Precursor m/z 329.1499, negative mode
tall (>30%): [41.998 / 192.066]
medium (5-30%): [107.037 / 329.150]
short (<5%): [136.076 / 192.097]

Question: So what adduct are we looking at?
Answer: [M-H]-
Question: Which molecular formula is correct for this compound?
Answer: C18H22N2O4
Question: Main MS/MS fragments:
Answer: 192.066 C10H10NO3-; 107.037 C6H5NO-; 41.998 CNO-
Question: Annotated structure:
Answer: CCOc1ccc(NC(=O)NCC2(O)CCCc3occc32)cc1
Question: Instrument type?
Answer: Orbitrap ID-X
Question: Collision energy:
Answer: merged NCE 15/20/60
